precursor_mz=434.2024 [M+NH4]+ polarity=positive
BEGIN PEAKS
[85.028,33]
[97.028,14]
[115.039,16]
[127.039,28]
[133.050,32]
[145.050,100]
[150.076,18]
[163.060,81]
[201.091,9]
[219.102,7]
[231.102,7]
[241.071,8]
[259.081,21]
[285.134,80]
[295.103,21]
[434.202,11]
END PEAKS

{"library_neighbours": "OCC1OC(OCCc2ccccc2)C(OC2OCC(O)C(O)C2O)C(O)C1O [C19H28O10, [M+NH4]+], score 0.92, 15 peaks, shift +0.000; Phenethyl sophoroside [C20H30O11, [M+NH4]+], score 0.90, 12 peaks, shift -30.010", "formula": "C19H28O10", "precursor_ion": "C19H32NO10+", "fragments": "285.134 C14H21O6+; 163.060 C6H11O5+; 145.050 C6H9O4+", "class": "Carbohydrates and carbohydrate conjugates", "np_class": "Shikimates and Phenylpropanoids > Phenylethanoids (C6-C2)", "smiles": "OC1COC(OCC2OC(OCCc3ccccc3)C(O)C(O)C2O)C(O)C1O", "name": "2-Phenylethyl beta-primeveroside", "reported_from": "Rhodiola sacra, Rhodiola chrysanthemifolia and 8 more", "instrument": "Orbitrap ID-X", "collision_energy": "NCE 15%"}
